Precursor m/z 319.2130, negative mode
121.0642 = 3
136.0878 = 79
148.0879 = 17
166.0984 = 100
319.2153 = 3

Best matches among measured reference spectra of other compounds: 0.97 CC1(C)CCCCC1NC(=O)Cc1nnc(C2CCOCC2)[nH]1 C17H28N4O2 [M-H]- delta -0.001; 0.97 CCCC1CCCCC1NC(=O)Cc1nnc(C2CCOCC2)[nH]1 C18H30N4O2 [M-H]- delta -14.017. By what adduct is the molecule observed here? [M-H]-. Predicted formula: C17H28N4O2. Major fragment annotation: 166.0984 C8H12N3O-; 148.0879 C8H10N3-; 136.0878 C7H10N3-; 121.0642 C6H7N3-. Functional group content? amide. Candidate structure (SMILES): c1(C2CCOCC2)n[nH]c(CC(=O)NCCCC2CCCC2)n1. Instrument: Orbitrap ID-X. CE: NCE 45%.
